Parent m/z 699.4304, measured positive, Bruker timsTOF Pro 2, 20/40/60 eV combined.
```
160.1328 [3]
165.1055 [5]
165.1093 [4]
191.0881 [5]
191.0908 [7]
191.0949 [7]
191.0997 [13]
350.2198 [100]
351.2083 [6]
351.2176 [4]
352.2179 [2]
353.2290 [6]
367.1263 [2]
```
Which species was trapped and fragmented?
[2M+H]+
Mass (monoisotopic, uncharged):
349.2114
Proposed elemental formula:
C17H27N5O3
Please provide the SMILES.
CC1=C(C(=O)NC(C)CCC(=O)OC(C)C)C(C)n2ncnc2N1C
Q: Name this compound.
propan-2-yl 4-({4,5,7-trimethyl-4H,7H-[1,2,4]triazolo[1,5-a]pyrimidin-6-yl}formamido)pentanoate
